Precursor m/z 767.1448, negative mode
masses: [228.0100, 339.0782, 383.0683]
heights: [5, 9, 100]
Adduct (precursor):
[2M-H]-
Q: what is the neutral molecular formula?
C17H15F3N2O3S
Fragment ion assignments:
383.0683 C17H14F3N2O3S-, 228.0100 C10H5F3NS-
Degree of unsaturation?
10
Structure, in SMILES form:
O=C(O)C1CCCN(C(=O)c2csc(-c3cccc(C(F)(F)F)c3)n2)C1
Record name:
(3S)-1-{2-[3-(trifluoromethyl)phenyl]-1,3-thiazole-4-carbonyl}piperidine-3-carboxylic acid
MS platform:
Bruker timsTOF Pro 2
Which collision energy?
40 eV
CCS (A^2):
254.0
